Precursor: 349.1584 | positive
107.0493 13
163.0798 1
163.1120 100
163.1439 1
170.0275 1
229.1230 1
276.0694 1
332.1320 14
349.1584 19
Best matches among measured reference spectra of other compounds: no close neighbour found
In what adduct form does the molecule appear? [M+H]+
Formula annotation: C18H24N2O3S
Enter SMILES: CCCCOc1ccc(CCC=C2SC(=O)N(CCN)C2=O)cc1
Instrument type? Orbitrap ID-X
Energy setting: NCE 20%
